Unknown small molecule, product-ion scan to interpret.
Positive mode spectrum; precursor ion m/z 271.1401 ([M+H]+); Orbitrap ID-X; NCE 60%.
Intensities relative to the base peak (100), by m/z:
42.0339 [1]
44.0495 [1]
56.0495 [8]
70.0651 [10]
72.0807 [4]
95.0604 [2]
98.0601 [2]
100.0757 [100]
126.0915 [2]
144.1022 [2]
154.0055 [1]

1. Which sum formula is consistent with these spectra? C11H18N4O4
2. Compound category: Organoheterocyclic compounds > Azoles > Imidazoles
3. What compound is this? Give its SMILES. Cc1ncc([N+](=O)[O-])n1CC(O)CN1CCOCC1
4. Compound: Morinidazole (R enantiomer)
